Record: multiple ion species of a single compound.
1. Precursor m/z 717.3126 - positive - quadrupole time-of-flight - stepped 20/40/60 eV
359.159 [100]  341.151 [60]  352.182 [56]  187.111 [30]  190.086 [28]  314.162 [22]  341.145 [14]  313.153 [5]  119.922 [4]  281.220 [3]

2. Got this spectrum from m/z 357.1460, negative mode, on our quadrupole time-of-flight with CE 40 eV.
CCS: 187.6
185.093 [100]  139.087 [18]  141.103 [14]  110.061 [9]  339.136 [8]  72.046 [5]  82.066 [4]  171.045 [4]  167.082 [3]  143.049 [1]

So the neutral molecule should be 358.1527 from 717.3126 as [2M+H]+; 358.1533 from 357.1460 as [M-H]-.
Q: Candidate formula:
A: C19H22N2O5
Q: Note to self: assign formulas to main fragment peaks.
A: from the [2M+H]+ precursor, 359.159 C19H23N2O5+; 341.151 C19H21N2O4+; 313.153 C18H21N2O3+; 190.086 C11H12NO2+
Q: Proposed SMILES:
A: CNC(=O)C1CCC(C(=O)O)N(C(=O)Cc2coc3cc(C)ccc23)C1
